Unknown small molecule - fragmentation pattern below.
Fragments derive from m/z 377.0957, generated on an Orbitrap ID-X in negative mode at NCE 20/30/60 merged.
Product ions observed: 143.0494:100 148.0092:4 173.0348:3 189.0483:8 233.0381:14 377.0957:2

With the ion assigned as [M-H]-, the free molecule has mass 377.0957 + 1.0073 = 378.1030.
Accurate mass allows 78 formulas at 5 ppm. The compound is C21H18N2O3S (-2.2 ppm, 14 rings plus double bonds).
Explained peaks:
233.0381 C11H9N2O2S-, loss of C10H8O
189.0483 C10H9N2S-, loss of C11H8O3
148.0092 C7H4N2S-, loss of C14H13O3
In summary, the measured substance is O=C(O)Cn1c(SCCOc2cccc3ccccc23)nc2ccccc21, of composition C21H18N2O3S.
